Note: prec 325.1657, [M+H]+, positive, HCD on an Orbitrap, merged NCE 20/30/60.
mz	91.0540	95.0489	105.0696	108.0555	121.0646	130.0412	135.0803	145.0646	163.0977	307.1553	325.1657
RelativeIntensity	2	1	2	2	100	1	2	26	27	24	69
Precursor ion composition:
C18H21N4O2+
Key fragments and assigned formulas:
163.0977 C8H11N4+; 145.0646 C10H9O+; 121.0646 C8H9O+
Is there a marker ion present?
121.0646 = methoxybenzyl
What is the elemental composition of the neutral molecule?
C18H20N4O2
Number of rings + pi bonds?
11
Functional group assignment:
amide, methoxy, benzene ring, pyridine
Structure, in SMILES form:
CCc1nc2c(NC(=O)CCc3ccc(OC)cc3)cccn2n1
Name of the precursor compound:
N-{2-ETHYL-[1,2,4]TRIAZOLO[1,5-A]PYRIDIN-8-YL}-3-(4-METHOXYPHENYL)PROPANAMIDE
